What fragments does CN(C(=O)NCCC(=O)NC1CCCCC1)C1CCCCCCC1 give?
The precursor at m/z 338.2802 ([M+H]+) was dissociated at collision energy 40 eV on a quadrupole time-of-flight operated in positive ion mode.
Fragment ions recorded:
strong (>30%): 111.118 115.051 197.130 171.150
medium (5-30%): 142.160 154.123 69.071 129.067 100.113 83.086 239.176 97.040 98.024
weak (<5%): 87.056 142.123 72.045 153.140 168.139
